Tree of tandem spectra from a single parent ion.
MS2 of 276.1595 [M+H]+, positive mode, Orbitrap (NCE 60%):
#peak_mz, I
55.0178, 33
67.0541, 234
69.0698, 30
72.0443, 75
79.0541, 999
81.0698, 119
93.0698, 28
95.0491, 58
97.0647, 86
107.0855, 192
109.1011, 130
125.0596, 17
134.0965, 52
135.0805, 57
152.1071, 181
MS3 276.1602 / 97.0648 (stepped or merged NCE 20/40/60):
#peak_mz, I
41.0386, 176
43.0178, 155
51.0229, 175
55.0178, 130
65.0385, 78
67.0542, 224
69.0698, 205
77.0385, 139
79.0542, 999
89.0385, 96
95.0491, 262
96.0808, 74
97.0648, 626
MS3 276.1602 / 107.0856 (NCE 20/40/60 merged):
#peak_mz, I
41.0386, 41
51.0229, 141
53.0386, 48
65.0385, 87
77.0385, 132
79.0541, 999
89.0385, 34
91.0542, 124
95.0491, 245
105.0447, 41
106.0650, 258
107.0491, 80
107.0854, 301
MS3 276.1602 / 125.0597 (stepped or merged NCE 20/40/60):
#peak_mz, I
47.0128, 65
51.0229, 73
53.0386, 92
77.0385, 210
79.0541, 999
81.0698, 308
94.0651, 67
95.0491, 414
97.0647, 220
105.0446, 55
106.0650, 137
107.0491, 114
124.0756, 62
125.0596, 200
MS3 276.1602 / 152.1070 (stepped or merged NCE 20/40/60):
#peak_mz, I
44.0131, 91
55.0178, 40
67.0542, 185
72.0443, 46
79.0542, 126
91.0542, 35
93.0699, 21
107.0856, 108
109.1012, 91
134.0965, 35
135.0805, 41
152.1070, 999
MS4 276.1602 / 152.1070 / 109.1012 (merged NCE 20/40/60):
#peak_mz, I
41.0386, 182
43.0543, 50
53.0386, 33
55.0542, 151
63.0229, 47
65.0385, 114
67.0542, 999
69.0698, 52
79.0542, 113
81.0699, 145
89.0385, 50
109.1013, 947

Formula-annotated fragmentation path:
C16H22NO3+, minus C10H13NO2 gives C6H9O+
C16H22NO3+, minus C8H11NO3 gives C8H11+
C16H22NO3+, minus C9H13NO gives C7H9O2+
C16H22NO3+, minus C7H8O2 gives C9H14NO+, minus CHNO gives C8H13+
1. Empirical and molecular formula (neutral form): C16H21NO3
2. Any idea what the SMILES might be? O=C(O)C1CC=CC(NC(=O)C2CC3C=CC2CC3)C1
